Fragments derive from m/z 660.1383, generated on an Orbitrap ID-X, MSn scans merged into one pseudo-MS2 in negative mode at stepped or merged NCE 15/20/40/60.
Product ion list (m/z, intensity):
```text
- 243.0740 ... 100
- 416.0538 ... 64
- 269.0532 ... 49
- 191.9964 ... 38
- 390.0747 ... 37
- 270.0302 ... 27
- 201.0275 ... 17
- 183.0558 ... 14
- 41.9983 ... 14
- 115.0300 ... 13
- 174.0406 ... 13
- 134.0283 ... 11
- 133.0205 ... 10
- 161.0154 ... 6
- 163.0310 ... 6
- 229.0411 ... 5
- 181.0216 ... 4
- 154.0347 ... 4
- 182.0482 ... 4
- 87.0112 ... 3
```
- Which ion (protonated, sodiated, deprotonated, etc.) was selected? [M-H]-
- Precursor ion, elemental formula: C32H22ClF3N7O4-
- Annotation, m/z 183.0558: C11H7N2O-
- Give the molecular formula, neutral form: C32H23ClF3N7O4
- Key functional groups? amide, urea, benzene ring, pyridine, trifluoromethyl, aryl chloride
- Enter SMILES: O=C(Nc1cccc(-c2nc(-c3ccc(NC(=O)c4cccnc4)cc3Cl)no2)c1)Nc1ccc(NC(=O)C2CC2)c(C(F)(F)F)c1
- Name: EGFR-IN-8
